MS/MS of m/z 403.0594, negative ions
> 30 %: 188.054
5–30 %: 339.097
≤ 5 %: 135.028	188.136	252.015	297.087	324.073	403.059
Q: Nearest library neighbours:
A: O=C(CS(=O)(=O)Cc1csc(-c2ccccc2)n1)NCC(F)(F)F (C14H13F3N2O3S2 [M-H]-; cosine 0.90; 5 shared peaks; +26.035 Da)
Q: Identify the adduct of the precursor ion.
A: [M-H]-
Q: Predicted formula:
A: C19H17FN2O3S2
Q: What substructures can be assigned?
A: amide; sulfone; benzene ring; thiazole; aryl fluoride
Q: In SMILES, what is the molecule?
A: O=C(CS(=O)(=O)Cc1csc(-c2ccccc2)n1)NCc1ccccc1F
Q: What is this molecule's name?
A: N-[(2-fluorophenyl)methyl]-2-[(2-phenyl-1,3-thiazol-4-yl)methanesulfonyl]acetamide
Q: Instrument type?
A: Bruker timsTOF Pro 2
Q: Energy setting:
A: 20 eV
Q: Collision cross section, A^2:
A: 193.2
